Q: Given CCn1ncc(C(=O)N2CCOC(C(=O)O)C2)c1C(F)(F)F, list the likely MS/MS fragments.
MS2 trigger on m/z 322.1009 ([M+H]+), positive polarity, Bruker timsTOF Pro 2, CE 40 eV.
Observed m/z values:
peak_mz	Int. %
120.020	3
143.006	3
145.022	4
148.051	6
163.012	100
168.058	2
169.042	7
173.053	6
191.043	90
302.095	4
